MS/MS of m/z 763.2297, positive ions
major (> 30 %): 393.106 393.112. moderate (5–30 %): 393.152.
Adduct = [2M+Na]+
Formula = C19H19ClN4O2
Instrument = Bruker timsTOF Pro 2
Collision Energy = 60 eV
Ccs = 267.1
